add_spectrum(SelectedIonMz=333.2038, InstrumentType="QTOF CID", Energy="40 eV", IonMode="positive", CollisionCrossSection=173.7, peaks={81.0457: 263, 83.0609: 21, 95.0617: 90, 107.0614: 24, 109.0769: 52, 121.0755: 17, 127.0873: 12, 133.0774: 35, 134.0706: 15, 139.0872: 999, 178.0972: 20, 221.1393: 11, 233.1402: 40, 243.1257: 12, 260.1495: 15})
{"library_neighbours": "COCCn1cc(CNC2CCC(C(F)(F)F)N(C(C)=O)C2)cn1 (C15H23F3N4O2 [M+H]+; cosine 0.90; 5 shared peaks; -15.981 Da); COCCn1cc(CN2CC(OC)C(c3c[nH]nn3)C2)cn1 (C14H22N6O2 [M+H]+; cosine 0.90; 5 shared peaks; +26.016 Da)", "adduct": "[M+H]+", "neutral_mass": "332.1961", "formula": "C16H24N6O2", "fragments": "233.1402 C12H17N4O+, 139.0872 C7H11N2O+, 109.0769 C6H9N2+, 95.0617 C5H7N2+, 81.0457 C4H5N2+", "groups": "lactam; methoxy; secondary amine; pyrazole", "smiles": "COCCn1cc(CNC2CC(=O)N(C)C2c2ccnn2C)cn1"}
